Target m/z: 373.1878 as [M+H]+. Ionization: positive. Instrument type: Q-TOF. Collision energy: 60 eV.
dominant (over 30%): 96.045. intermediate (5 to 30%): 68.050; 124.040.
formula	C19H24N4O4
fragments	124.040 C6H6NO2+, 96.045 C5H6NO+, 68.050 C4H6N+
groups	amide, piperidine, pyrrolidine
smiles	Cc1nc(C)c(C(=O)N2CC3CCCN(C(=O)c4oc(C)nc4C)C3C2)o1
